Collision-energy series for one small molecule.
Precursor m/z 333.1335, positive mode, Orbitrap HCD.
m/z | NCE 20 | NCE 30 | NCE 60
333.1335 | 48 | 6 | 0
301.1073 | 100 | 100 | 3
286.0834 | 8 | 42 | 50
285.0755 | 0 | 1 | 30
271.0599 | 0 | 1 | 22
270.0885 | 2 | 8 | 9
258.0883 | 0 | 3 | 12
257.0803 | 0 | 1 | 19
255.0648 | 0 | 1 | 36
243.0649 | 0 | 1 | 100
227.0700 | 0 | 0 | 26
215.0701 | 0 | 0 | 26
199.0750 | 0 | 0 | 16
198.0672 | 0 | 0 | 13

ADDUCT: [M+H]+
FRAGMENTS: 301.1073 C17H17O5+, 286.0834 C16H14O5+, 285.0755 C16H13O5+, 271.0599 C15H11O5+, 258.0883 C15H14O4+, 257.0803 C15H13O4+, 255.0648 C15H11O4+, 227.0700 C14H11O3+
FORMULA: C18H20O6
SMILES: COC(=O)c1ccc(OC)c(-c2c(OC)cc(OC)cc2OC)c1
